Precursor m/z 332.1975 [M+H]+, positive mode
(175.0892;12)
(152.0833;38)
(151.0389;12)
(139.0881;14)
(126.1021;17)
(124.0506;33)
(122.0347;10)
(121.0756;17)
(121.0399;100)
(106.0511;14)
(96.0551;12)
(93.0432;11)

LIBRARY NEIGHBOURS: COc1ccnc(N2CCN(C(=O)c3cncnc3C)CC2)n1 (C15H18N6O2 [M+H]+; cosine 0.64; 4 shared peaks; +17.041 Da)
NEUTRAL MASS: 331.1896
CANDIDATE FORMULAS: C18H25N3O3 (+1.9 ppm), C16H30NO4P (-3.1 ppm), C11H22FN9O2 (+6.6 ppm); 23 CHNOPSFCl formulas within 10 ppm
FORMULA: C18H25N3O3
SMILES: O=C(NC1CC(O)C12CCOCC2)c1ccc(NCC2CC2)nc1
INSTRUMENT: Bruker timsTOF Pro 2
COLLISION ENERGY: 60 eV
CCS: 215.5
